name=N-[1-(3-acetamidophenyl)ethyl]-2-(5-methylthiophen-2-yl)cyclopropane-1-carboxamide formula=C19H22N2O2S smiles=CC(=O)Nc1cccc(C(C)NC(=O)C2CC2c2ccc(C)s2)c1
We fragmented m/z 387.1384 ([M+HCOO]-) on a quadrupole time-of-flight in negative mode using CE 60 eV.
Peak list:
Dominant:
118.066, 137.043, 160.077
Intermediate:
92.051, 96.004, 109.011, 122.020, 133.077, 134.061, 161.072
Minor:
135.029, 163.023
Collision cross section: 199.6
